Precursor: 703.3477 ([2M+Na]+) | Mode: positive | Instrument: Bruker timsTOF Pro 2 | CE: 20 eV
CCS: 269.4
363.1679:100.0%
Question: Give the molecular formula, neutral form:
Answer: C20H24N2O3
Question: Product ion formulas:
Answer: 363.1679 C20H24N2NaO3+
